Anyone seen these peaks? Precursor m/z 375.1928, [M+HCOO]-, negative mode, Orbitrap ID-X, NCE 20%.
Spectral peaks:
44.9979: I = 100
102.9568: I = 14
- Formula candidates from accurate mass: C19H26N2O3 (+0.8 ppm), C14H27ClN6O (+3.4 ppm), C9H27FN8O2S (-4.8 ppm); 16 CHNOPSFCl formulas within 5 ppm
- Elemental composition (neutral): C19H26N2O3
- Class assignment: Benzoxazoles / Benzoxazolones
- Notes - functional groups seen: amide, benzene ring
- Which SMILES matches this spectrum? CC1CC(NC(=O)CCn2c(=O)oc3ccccc32)CC(C)(C)C1
- Which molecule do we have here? 3-(2-oxo-1,3-benzoxazol-3(2H)-yl)-N-(3,3,5-trimethylcyclohexyl)propanamide
